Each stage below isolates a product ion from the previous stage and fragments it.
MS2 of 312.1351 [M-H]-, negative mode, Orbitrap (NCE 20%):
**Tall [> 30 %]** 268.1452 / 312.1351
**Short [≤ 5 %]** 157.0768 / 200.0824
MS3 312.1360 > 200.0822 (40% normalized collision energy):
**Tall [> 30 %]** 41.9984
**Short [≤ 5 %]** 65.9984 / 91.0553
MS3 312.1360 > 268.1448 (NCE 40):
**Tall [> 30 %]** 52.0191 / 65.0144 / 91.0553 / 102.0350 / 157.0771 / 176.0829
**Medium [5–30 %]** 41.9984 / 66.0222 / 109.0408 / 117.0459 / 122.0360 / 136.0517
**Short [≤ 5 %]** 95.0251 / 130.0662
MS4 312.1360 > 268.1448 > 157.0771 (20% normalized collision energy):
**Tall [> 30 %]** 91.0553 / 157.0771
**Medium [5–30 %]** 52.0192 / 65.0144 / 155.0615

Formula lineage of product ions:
C17H18N3O3- -(C6H8O2)-> C11H10N3O-
C17H18N3O3- -(CO2)-> C16H18N3O- -(C6H9NO)-> C10H9N2-
formula	C17H19N3O3
smiles	O=C(O)C1CCCN(C(=O)c2cnn(Cc3ccccc3)c2)C1
